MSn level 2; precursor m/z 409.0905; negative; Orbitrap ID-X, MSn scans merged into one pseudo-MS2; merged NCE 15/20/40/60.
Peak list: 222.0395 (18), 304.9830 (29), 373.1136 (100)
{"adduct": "[M+Cl]-", "formula": "C18H19FN4O2S", "smiles": "CCc1nn(C)cc1NC(=O)Cn1c(-c2ccc(F)cc2)c(C)sc1=O"}
